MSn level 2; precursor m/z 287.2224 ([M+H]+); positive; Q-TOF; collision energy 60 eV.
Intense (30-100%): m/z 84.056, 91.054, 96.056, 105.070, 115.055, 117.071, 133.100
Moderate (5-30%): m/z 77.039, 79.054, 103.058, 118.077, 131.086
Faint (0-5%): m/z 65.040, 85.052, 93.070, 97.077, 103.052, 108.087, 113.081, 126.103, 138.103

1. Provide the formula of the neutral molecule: C17H26N4
2. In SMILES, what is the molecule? CCCn1c(C)nnc1CNC(C)c1cccc(C)c1C
